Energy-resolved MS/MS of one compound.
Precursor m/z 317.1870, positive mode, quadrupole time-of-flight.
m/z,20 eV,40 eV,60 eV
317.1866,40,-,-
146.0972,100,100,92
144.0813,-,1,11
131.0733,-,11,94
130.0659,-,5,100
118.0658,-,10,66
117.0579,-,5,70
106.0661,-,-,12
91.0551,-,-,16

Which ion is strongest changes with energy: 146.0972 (C10H12N+) at the low end, 130.0659 (C9H8N+) at the high end.
{"adduct": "[M+H]+", "fragments": "146.0972 C10H12N+, 144.0813 C10H10N+, 131.0733 C9H9N+, 130.0659 C9H8N+, 118.0658 C8H8N+, 117.0579 C8H7N+, 106.0661 C7H8N+, 91.0551 C7H7+", "formula": "C18H24N2O3", "smiles": "COC(=O)C1CCN(C(=O)CN2c3ccccc3CC2C)CC1"}
